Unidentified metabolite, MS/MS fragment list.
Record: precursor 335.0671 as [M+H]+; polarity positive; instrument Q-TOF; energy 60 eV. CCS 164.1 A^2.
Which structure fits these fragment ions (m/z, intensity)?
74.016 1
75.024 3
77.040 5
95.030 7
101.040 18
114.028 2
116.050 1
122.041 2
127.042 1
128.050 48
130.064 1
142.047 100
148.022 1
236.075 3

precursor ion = C16H13F2N2O2S+
formula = C16H12F2N2O2S
groups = aniline nitrogen, sulfonamide, benzene ring, pyridine, aryl fluoride
smiles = CN(c1cc(F)ccc1F)S(=O)(=O)c1cccc2cccnc12
